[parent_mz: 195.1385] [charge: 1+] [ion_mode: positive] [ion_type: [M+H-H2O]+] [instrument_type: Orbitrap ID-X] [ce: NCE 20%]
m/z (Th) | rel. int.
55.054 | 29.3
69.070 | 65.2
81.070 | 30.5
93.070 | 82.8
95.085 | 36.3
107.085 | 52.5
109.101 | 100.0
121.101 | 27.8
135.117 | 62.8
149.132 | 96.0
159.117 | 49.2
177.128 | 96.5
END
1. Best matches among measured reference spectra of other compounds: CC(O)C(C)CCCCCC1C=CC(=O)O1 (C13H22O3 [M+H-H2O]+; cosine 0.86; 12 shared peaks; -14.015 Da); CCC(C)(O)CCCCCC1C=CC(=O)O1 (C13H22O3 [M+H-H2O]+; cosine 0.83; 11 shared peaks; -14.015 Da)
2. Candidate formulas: C12H20O3 (+2.6 ppm)
3. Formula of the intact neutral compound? C12H20O3
4. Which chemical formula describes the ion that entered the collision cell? C12H19O2+
5. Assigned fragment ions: 177.128 C12H17O+, 149.132 C11H17+, 109.101 C8H13+, 93.070 C7H9+, 69.070 C5H9+
6. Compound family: Organoheterocyclic compounds > Dihydrofurans > Furanones
7. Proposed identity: 5-(6-Methyl-6-hydroxyheptyl)furan-2(5H)-one
8. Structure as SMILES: CC(C)(O)CCCCCC1C=CC(=O)O1
